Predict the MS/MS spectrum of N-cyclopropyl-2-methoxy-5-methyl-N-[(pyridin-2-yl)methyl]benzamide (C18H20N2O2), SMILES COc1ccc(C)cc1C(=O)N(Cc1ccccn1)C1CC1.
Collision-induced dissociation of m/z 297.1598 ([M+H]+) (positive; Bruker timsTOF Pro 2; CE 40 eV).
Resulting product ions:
149.061 999 C9H9O2+
91.055 190 C7H7+
106.042 62 C7H6O+
134.037 39 C8H6O2+
105.034 23 C7H5O+
93.071 20 C7H9+
